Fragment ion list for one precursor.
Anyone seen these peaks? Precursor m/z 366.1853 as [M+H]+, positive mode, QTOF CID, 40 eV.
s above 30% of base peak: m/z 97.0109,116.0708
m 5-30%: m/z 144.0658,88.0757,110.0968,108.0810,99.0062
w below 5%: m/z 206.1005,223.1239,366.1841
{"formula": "C18H27N3O3S", "groups": "amide; methoxy; secondary amine; piperidine; thiophene", "smiles": "COCC(=O)N(C)CC(=O)N(Cc1ccsc1)C1CC12CCNCC2", "name": "N-[({6-azaspiro[2.5]octan-1-yl}[(thiophen-3-yl)methyl]carbamoyl)methyl]-2-methoxy-N-methylacetamide"}
